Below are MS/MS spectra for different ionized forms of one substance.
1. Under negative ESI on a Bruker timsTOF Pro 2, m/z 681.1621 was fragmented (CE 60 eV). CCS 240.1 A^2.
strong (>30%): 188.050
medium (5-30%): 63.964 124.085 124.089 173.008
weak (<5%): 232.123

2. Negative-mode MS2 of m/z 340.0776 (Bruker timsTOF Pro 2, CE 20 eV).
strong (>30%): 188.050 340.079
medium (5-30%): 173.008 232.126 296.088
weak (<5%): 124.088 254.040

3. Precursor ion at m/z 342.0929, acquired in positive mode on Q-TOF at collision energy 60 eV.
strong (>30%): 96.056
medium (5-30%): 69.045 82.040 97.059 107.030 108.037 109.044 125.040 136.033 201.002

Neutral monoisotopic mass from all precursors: 341.0847 from 681.1621 as [2M-H]-; 341.0849 from 340.0776 as [M-H]-; 341.0856 from 342.0929 as [M+H]+.
Which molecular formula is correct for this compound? C14H16FN3O4S. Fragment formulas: from the [M+H]+ precursor, 201.002 C8H6FO3S+; 108.037 C7H5F+; 96.056 C4H6N3+; 82.040 C3H4N3+; 69.045 C3H5N2+. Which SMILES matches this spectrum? CCCn1cc(NS(=O)(=O)c2cc(C(=O)O)cc(F)c2C)cn1.
